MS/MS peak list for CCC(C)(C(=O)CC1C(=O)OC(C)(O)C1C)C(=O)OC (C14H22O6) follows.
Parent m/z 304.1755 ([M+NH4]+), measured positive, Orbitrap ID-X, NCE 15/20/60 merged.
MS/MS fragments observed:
43.018 147 C2H3O+
97.065 173 C6H9O+
111.044 493 C6H7O2+
209.118 150 C12H17O3+
223.133 296 C13H19O3+
237.113 170 C13H17O4+
241.144 227 C13H21O4+
269.139 999 C14H21O5+
